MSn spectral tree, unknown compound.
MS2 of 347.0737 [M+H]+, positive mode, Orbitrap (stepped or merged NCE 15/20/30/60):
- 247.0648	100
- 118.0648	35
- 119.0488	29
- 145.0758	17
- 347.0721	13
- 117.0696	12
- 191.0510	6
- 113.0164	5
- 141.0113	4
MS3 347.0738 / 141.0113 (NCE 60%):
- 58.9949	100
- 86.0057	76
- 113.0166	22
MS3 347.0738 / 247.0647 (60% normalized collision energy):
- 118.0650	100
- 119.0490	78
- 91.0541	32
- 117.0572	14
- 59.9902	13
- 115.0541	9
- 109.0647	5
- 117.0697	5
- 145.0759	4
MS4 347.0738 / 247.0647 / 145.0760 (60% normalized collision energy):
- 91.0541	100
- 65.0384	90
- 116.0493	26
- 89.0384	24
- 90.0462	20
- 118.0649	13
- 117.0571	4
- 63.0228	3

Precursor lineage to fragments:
C14H15N6OS2+, minus C9H10N4S gives C5H5N2OS+
C14H15N6OS2+, minus C3H4N2S gives C11H11N4OS+
{"formula": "C14H14N6OS2", "smiles": "Cc1ccc(-c2nnc(SCC(=O)Nc3nccs3)n2N)cc1"}
